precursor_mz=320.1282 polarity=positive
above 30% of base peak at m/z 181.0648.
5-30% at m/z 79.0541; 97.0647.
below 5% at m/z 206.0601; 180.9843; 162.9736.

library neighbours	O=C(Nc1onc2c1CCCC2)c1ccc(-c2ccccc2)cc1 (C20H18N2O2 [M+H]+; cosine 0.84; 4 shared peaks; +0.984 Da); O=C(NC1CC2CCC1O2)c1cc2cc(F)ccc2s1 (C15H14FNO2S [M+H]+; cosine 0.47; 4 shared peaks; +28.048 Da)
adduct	[M+H-H2O]+
formula	C20H19NO4
precursor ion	C20H18NO3+
fragments	181.0648 C13H9O+, 97.0647 C6H9O+, 79.0541 C6H7+
groups	carboxylic acid, amide, benzene ring
smiles	O=C(O)c1ccccc1-c1ccccc1C(=O)NC1CC2CCC1O2
instrument	Orbitrap ID-X
collision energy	30% (normalized)
